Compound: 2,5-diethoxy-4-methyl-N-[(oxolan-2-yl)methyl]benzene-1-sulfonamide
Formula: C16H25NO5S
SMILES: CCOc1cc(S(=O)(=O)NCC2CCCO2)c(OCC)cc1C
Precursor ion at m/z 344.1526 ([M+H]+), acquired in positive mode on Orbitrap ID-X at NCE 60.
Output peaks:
peak_list <- data.frame(x = c(213.077, 171.011, 152.083, 151.075, 144.080, 139.039, 124.052, 123.044, 105.070, 95.085, 91.054, 84.080),
  i = c(59, 30, 35, 100, 36, 53, 91, 72, 30, 35, 32, 37))
